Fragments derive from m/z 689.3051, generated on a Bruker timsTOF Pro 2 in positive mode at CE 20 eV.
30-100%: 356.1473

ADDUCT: [2M+Na]+
FORMULA: C18H23NO5
FRAGMENTS: 356.1473 C18H23NNaO5+
